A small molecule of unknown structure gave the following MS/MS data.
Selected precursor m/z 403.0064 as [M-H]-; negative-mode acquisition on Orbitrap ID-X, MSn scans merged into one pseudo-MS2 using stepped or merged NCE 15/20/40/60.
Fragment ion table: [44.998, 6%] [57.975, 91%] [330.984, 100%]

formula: C17H12N2O6S2
smiles: O=C(O)CCN1C(=O)C(=Cc2ccc(-c3ccc([N+](=O)[O-])cc3)o2)SC1=S
